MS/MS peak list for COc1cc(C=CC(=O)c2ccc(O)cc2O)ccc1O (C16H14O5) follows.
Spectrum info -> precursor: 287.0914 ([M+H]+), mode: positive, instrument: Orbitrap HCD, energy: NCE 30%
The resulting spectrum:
137.0229:100 177.0543:94 287.0915:38 145.0280:34 163.0385:21 155.0333:8 269.0809:6 272.0682:4 241.0857:4 117.0332:2 135.0436:2
